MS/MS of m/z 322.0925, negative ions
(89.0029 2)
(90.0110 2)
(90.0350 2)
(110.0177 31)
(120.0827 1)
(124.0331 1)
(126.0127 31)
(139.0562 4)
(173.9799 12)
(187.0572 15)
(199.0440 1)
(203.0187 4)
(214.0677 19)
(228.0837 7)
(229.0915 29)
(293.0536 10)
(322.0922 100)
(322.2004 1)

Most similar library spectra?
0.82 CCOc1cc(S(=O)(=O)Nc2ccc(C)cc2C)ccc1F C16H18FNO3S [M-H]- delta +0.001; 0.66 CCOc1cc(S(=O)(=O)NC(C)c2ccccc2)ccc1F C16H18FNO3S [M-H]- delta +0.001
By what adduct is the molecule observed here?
[M-H]-
Determine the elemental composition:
C16H18FNO3S
Precursor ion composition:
C16H17FNO3S-
SMILES:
c1(F)ccc(S(=O)(=O)Nc2ccccc2CC)cc1OCC
MS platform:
Bruker timsTOF Pro 2
Which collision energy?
20/40/60 eV combined
CCS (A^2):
174.9
